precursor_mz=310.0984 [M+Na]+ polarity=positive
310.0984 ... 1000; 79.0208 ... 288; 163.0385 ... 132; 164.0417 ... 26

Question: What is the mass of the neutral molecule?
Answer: 287.1092
Question: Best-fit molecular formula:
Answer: C15H17N3OS
Question: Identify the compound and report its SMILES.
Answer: Cc1cc(SCC2CCCO2)nc(-c2ccccn2)n1
Question: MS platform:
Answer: Orbitrap ID-X
Question: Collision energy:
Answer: 20% (normalized)
